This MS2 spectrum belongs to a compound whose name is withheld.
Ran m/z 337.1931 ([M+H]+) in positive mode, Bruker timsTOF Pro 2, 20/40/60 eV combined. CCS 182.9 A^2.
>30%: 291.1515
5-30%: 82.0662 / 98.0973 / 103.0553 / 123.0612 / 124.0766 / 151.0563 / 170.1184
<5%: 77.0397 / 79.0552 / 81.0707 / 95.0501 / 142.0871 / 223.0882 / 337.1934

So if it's [M+H]+, the molecule itself is 337.1931 - 1.0073 = 336.1858 Da.
Elemental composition C18H25FN2O3 (+2.7 ppm, RDBE 7), picked from 33 formulas within 10 ppm.
Main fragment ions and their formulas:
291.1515 C16H20FN2O2+, loss of ethanol (C2H6O)
223.0882 C11H12FN2O2+, loss of C7H14O
170.1184 C9H16NO2+, loss of C9H10FNO
151.0563 C9H8FO+, loss of C9H18N2O2
123.0612 C8H8F+, loss of C10H18N2O3
98.0973 C6H12N+, loss of C12H14FNO3
82.0662 C5H8N+, loss of C13H18FNO3
Portions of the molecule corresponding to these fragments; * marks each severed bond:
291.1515 *C1(C)CCN(C(=O)NC2COc3ccc(F)cc3C2)CC1
170.1184 *C(=O)N1CCC(C)(OCC)CC1
151.0563 *C1COc2ccc(F)cc2C1
98.0973 *N1CCC(*)(C)CC1
The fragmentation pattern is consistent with CCOC1(C)CCN(C(=O)NC2COc3ccc(F)cc3C2)CC1, formula C18H25FN2O3.
